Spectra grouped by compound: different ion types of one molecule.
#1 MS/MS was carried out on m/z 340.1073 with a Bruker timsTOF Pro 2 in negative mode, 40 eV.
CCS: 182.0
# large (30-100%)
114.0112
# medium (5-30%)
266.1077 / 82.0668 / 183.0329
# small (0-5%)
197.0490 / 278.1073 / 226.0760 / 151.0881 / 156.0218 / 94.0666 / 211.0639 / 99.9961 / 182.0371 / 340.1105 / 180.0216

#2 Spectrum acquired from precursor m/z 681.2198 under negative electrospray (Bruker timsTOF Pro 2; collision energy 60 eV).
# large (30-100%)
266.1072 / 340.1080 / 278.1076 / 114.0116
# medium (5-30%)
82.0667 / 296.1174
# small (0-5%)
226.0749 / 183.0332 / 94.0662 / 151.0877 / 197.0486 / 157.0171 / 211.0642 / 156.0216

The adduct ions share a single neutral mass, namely 341.1146 from 340.1073 as [M-H]-; 341.1135 from 681.2198 as [2M-H]-.
Formula	C15H20ClN3O4
Fragments	from the [M-H]- precursor, 266.1077 C13H17ClN3O-; 197.0490 C9H10ClN2O-; 183.0329 C8H8ClN2O-; 114.0112 C5H5ClN-; 82.0668 C5H8N-
Smiles	Cn1cc(Cl)cc1C(=O)N1CCN(C2(C(=O)O)CCOC2)CC1
